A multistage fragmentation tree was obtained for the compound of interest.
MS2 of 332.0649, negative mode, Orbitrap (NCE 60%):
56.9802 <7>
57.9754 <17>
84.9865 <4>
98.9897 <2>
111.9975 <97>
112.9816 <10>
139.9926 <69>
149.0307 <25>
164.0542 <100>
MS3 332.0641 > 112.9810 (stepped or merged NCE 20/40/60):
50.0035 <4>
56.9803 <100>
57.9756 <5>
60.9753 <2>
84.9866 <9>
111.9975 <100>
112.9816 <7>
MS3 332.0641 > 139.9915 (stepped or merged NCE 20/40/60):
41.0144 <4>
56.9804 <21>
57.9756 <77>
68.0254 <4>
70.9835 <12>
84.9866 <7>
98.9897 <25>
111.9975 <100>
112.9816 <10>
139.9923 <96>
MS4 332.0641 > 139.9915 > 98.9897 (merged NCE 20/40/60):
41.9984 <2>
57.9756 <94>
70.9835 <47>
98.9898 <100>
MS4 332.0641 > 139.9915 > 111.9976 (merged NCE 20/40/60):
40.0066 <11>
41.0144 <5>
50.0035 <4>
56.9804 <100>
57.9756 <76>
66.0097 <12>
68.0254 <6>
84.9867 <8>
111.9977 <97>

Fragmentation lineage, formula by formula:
C14H14N5OS2- -(C10H12N2S)-> C4H2N3OS- -(C2HO)-> C2HN3S-
C14H14N5OS2- -(C10H12N2S)-> C4H2N3OS- -(CO)-> C3H2N3S-
Adduct	[M-H]-
Formula	C14H15N5OS2
Smiles	c1(NC(=O)CSc2ncn[nH]2)sc2c(c1C#N)CCC(C)C2
